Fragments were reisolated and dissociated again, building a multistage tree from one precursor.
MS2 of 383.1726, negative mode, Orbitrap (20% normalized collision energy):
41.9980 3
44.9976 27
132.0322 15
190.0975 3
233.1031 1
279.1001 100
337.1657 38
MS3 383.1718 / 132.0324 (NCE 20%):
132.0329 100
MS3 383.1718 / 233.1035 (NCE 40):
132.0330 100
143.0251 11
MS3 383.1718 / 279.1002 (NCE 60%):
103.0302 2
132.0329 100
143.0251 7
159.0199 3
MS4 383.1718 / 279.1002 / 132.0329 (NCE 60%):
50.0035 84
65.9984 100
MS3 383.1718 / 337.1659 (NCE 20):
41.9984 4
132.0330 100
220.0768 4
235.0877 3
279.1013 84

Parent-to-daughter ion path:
C20H23N4O4-, minus C13H19N2O3 gives C7H4N2O-
C20H23N4O4-, minus C9H10O2 gives C11H13N4O2-
C20H23N4O4-, minus C4H10NO2 gives C16H13N3O2-, minus C9H9NO gives C7H4N2O-
C20H23N4O4-, minus CH2O2 gives C19H21N4O2-
Question: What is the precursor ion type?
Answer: [M+HCOO]-
Question: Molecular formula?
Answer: C19H22N4O2
Question: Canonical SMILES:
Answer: CN(C)Cc1noc2ccc(NC(=O)NCCc3ccccc3)cc12
